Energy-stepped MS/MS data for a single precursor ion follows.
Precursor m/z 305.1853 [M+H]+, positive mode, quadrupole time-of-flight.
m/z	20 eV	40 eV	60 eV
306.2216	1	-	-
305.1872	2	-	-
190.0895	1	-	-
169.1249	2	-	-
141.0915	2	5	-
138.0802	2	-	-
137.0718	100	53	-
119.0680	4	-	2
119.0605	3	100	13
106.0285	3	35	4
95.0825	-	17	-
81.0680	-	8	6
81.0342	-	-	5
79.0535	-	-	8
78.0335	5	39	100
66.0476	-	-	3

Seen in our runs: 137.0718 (C7H9N2O+) tops the low-energy scan, 78.0335 (C5H4N+) tops the high-energy scan.
Question: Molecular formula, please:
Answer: C17H24N2O3
Question: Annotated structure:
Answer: CCOC(=O)CC1(N(C)C(=O)c2ccccn2)CCCCC1
Question: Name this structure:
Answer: ethyl 2-[1-(N-methylpyridine-2-amido)cyclohexyl]acetate
